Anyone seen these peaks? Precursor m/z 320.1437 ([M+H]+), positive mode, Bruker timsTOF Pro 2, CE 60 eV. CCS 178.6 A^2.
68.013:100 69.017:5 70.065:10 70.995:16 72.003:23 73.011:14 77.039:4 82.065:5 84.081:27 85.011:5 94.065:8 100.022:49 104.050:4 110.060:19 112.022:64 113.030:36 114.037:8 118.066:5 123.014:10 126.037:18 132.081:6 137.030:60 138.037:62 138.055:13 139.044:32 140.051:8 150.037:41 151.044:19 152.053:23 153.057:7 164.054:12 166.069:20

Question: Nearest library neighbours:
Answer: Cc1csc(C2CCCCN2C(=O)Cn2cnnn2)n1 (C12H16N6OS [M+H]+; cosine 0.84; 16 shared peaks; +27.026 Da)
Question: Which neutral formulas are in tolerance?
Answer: C11H24F3N3S2 (+0.2 ppm), C13H19F6NO (-2.1 ppm), C16H21N3O2S (+3.1 ppm), C11H22ClN7S (+5.7 ppm), C10H24Cl2FN5O (+7.0 ppm); 43 CHNOPSFCl formulas within 10 ppm
Question: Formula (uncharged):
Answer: C16H21N3O2S
Question: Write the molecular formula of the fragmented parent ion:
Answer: C16H22N3O2S+
Question: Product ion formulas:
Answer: 138.037 C7H8NS+; 112.022 C5H6NS+; 68.013 C3H2NO+
Question: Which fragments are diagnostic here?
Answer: 84.081 = tetrahydropyridinium (piperidine type)
Question: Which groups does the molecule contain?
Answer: amide; piperidine; thiazole
Question: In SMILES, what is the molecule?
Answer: Cc1csc(C2CCCCN2C(=O)c2cc(C(C)C)no2)n1
